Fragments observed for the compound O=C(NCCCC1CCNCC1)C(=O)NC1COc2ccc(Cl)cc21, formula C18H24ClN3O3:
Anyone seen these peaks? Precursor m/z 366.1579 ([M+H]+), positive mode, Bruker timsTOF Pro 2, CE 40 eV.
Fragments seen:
89.039 = 2 | 125.016 = 67 | 153.011 = 100 | 169.135 = 24 | 214.156 = 22
Ion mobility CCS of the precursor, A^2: 177.7
